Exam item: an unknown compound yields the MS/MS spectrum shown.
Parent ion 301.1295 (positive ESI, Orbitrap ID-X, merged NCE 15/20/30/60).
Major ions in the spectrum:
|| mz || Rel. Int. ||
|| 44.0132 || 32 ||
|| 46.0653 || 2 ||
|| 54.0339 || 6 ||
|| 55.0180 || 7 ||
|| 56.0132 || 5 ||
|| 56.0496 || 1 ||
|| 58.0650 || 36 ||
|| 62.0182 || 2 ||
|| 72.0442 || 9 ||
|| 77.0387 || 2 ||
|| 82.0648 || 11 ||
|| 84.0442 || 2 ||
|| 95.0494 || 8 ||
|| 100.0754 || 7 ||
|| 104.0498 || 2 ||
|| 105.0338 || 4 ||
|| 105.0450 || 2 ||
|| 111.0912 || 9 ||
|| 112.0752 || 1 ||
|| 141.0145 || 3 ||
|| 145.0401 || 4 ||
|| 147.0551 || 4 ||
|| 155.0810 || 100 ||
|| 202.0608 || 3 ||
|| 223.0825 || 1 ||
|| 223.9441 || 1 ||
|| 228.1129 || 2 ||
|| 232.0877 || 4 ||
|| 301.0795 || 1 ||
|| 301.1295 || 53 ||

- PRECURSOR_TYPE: [M+H]+
- Neutral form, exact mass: 300.1222
- Formula, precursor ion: C15H17N4O3+
- What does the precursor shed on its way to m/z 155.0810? C8H6N2O
- Write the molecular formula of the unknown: C15H16N4O3
- Top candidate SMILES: CCNC(=O)C1CN(C(=O)c2nnc(-c3ccccc3)o2)C1
